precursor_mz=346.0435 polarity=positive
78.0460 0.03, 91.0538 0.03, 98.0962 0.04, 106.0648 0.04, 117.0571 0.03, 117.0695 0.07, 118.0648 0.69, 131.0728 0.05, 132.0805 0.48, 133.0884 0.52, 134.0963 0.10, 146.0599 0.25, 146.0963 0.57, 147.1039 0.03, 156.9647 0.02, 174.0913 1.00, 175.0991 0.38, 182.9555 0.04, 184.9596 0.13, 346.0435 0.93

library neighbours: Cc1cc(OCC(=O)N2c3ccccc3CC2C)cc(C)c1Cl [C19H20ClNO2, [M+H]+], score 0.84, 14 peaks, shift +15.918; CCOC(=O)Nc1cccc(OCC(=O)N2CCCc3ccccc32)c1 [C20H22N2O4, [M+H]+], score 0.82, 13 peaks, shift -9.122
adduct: [M+H]+
formula: C17H16BrNO2
rdbe: 10
groups: amide; benzene ring; aryl bromide
smiles: O=C(COc1ccc(Br)cc1)N1CCCc2ccccc21
instrument: Orbitrap ID-X
collision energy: merged NCE 20/30/60
